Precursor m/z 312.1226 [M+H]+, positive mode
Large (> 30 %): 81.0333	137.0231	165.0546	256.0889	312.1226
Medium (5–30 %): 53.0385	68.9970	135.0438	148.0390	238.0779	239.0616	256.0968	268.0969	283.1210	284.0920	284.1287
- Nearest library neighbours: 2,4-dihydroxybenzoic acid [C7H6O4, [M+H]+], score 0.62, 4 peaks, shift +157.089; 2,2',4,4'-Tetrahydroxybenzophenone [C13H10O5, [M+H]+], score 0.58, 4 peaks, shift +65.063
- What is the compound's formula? C18H17NO4
- MS2 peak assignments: 284.1287 C17H18NO3+; 284.0920 C16H14NO4+; 81.0333 C5H5O+
- Candidate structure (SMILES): CCOc1ccc(-c2oncc2-c2ccc(OC)cc2)c(O)c1
- Common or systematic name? 5-ethoxy-2-[4-(4-methoxyphenyl)-1,2-oxazol-5-yl]phenol
- MS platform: Orbitrap ID-X, MSn scans merged into one pseudo-MS2
- Collision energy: NCE 20/30/40/60 merged
